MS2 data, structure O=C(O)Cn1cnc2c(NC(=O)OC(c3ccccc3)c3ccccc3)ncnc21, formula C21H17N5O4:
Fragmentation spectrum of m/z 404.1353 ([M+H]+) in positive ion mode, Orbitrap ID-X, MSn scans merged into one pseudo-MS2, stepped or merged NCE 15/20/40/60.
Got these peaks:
big peaks (above 30% of base peak): 152.062	165.070 [C13H9+]	167.086 [C13H11+] | mid-size peaks (5-30%): 128.062	150.046	163.054 [C13H7+]	164.062 [C13H8+]	166.078 [C13H10+]
